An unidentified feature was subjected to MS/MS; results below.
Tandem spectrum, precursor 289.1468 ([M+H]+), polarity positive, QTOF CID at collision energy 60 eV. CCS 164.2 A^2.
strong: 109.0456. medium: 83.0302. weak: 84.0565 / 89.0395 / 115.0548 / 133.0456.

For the [M+H]+ case the neutral comes to 289.1468 - 1.0073 = 288.1395 Da.
Elemental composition C15H17FN4O (+3.1 ppm, RDBE 9), picked from 22 formulas within 10 ppm.
Main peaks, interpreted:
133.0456 C9H6F+, loss of C6H12N4O
109.0456 C7H6F+, loss of C8H12N4O; fluorobenzyl
84.0565 C3H6N3+, loss of C12H12FNO
Bond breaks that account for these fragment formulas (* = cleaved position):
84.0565 *c1ncnn1C
We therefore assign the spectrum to Cn1ncnc1C(=O)NCC1(c2cccc(F)c2)CCC1, a compound of formula C15H17FN4O.
